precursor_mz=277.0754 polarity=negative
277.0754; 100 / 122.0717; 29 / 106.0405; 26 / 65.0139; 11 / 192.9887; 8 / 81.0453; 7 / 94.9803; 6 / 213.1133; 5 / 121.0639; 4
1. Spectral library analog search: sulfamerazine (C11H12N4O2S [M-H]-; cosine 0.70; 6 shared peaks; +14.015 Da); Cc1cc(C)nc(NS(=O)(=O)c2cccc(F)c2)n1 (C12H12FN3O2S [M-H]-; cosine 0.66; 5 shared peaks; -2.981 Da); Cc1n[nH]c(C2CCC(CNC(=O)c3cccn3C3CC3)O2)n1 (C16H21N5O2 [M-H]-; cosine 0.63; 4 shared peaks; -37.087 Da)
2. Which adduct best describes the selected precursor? [M-H]-
3. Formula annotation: C12H14N4O2S
4. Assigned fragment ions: 122.0717 C6H8N3-; 121.0639 C6H7N3-; 106.0405 C5H4N3-
5. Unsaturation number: 8
6. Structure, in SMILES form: Cc1cc(NS(=O)(=O)c2ccc(N)cc2)nc(C)n1
7. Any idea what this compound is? Sulfisomidine
8. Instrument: Orbitrap ID-X
9. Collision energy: merged NCE 20/45/60
